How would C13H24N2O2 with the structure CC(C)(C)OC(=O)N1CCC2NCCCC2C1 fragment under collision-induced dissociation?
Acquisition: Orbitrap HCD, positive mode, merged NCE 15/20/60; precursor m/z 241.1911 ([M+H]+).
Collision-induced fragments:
(44.049, 3%), (57.070, 3%), (70.065, 6%), (82.065, 2%), (95.085, 4%), (96.080, 23%), (110.096, 7%), (124.112, 22%), (141.138, 8%), (167.118, 3%), (185.128, 100%), (241.191, 15%)
